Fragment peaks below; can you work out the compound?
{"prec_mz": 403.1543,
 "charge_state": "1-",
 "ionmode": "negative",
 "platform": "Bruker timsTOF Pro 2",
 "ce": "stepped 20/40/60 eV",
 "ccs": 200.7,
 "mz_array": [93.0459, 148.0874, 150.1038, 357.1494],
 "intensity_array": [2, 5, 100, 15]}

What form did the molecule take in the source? [M+HCOO]-
What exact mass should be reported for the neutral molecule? 358.1560
Formula, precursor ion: C20H24ClN4O3-
Label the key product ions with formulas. 357.1494 C19H22ClN4O-; 150.1038 C8H12N3-; 148.0874 C8H10N3-
State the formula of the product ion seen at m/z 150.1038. C8H12N3-
What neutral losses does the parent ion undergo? CH2O2 (formic acid from the adduct) to 357.1494
State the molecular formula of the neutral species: C19H23ClN4O
Ring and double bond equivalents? 10
Anyone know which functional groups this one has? urea, benzene ring, piperidine, pyrazole, aryl chloride
Putative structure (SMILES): C1(c2ccc(Cl)cc2)CC(NC(=O)N2CCC(c3ccn[nH]3)CC2)C1
